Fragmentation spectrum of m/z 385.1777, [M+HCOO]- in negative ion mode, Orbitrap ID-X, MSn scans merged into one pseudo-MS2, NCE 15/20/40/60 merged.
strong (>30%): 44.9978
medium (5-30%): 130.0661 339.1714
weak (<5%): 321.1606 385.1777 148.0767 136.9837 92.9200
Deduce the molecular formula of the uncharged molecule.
C20H24N2O3
Annotated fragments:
339.1714 C20H23N2O3-; 321.1606 C20H21N2O2-; 130.0661 C9H8N-
SMILES:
CC(C)Oc1ccccc1CNC(=O)NC1c2ccccc2CC1O
